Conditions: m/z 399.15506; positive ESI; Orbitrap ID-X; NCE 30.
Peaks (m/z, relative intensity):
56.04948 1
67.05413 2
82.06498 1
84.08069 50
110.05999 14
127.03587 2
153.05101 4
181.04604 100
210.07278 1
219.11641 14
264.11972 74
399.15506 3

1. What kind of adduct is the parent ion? [M+H]+
2. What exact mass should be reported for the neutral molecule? 398.1476
3. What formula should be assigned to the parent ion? C19H25F2N2O3S+
4. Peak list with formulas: 264.11972 C15H16F2NO+, 219.11641 C9H19N2O2S+, 181.04604 C10H7F2O+, 153.05101 C9H7F2+, 110.05999 C6H8NO+, 84.08069 C5H10N+
5. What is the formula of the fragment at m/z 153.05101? C9H7F2+
6. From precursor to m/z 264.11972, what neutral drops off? C4H9NO2S
7. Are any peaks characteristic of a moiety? 84.08069 = tetrahydropyridinium (piperidine type)
8. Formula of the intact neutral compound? C19H24F2N2O3S
9. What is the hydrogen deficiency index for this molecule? 8
10. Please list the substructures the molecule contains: amide, sulfone, tertiary amine, benzene ring, piperidine, aryl fluoride
11. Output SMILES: O=C(C1CC1c1c(F)cccc1F)N1CCC(N2CCS(=O)(=O)CC2)CC1
